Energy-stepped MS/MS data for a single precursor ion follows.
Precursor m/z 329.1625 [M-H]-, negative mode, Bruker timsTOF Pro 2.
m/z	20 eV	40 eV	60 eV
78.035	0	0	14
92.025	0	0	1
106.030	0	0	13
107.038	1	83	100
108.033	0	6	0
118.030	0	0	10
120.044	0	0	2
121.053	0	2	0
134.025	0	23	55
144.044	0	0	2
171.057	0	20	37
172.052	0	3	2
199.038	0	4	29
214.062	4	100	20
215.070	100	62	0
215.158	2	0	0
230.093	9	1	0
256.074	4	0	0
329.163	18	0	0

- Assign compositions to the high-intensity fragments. 214.062 C11H8N3O2-, 171.057 C10H7N2O-, 134.025 C7H4NO2-, 106.030 C6H4NO-, 78.035 C5H4N-
- Suggest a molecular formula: C17H22N4O3
- Annotated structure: CC(C)CNC(=O)COc1ccc(NC(=O)c2cnn(C)c2)cc1
- Compound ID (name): 1-methyl-N-(4-{[(2-methylpropyl)carbamoyl]methoxy}phenyl)-1H-pyrazole-4-carboxamide
